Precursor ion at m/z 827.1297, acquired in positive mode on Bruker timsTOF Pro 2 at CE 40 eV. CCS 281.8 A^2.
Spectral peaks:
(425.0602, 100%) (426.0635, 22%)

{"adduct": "[2M+Na]+", "neutral_mass": "402.0708", "formula": "C19H18N2O4S2", "rdbe": "12"}
